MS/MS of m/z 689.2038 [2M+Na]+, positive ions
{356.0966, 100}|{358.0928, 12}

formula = C14H23NO4S2
fragments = 356.0966 C14H23NNaO4S2+
instrument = Bruker timsTOF Pro 2
collision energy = 20 eV
ccs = 254.2
